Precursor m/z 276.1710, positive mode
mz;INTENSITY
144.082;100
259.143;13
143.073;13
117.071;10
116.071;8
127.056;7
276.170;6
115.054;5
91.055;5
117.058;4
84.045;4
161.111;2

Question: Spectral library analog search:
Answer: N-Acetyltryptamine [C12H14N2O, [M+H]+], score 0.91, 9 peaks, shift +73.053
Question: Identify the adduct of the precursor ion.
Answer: [M+H]+
Question: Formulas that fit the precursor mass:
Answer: C8H21N9S (-1.2 ppm), C15H21N3O2 (+1.3 ppm), C12H22FN3O3 (-2.9 ppm), C10H22ClN7 (+4.4 ppm), C8H18FN9O (+6.9 ppm); 8 CHNOPSFCl formulas within 10 ppm
Question: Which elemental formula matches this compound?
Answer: C15H21N3O2
Question: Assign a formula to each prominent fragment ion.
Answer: 259.143 C15H19N2O2+, 144.082 C10H10N+, 143.073 C10H9N+
Question: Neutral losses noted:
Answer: H3N (ammonia) to 259.143
Question: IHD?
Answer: 7
Question: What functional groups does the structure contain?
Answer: amide, methoxy, primary amine, benzene ring, indole
Question: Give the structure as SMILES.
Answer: COC(CN)CC(=O)NCCc1c[nH]c2ccccc12
Question: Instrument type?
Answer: Bruker timsTOF Pro 2
Question: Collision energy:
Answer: 20/40/60 eV combined
Question: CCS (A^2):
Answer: 159.2
